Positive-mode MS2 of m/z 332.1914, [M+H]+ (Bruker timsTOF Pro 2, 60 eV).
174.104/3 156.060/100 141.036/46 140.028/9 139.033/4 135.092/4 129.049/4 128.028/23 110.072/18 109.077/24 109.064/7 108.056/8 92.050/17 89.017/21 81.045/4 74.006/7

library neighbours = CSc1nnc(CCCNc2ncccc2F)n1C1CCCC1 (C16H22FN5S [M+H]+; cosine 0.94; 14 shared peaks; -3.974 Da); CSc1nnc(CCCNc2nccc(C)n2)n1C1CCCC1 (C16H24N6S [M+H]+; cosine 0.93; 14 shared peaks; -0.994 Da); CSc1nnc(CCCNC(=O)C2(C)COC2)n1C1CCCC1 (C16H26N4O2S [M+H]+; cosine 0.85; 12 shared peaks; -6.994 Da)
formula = C17H25N5S
precursor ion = C17H26N5S+
fragments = 156.060 C6H10N3S+; 141.036 C5H7N3S+; 140.028 C5H6N3S+; 139.033 C6H7N2S+; 135.092 C8H11N2+; 128.028 C4H6N3S+; 109.077 C6H9N2+; 92.050 C6H6N+
smiles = CSc1nnc(CCCNc2cc(C)ccn2)n1C1CCCC1
